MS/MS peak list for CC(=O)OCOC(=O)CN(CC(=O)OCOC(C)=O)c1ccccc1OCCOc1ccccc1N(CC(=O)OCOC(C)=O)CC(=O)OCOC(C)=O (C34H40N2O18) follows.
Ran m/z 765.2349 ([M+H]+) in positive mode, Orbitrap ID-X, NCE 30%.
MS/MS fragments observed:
strong (>30%): 160.0759 164.1070 204.0651 [C11H10NO3+] 276.0865 [C14H14NO5+] 415.1883 531.1994
